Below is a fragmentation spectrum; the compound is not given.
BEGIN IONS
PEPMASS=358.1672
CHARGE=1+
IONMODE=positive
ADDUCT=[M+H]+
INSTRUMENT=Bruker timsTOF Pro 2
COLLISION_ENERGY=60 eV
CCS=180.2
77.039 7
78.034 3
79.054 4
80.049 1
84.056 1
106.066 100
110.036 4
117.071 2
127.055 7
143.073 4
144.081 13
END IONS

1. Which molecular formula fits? C21H19N5O
2. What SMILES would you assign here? O=C(Nc1ccn(CCc2ccncc2)n1)Nc1cccc2ccccc12
